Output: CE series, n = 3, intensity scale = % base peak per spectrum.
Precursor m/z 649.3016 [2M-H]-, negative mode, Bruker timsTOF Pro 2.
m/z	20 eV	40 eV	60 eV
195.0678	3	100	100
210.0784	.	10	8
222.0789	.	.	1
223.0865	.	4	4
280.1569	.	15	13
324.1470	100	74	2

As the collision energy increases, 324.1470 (C17H18N5O2-) gives way to 195.0678 (C11H7N4-) as the dominant ion.
FORMULA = C17H19N5O2
SMILES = CCC(C)C(Nc1cc(-c2ccccc2)nc2ncnn12)C(=O)O
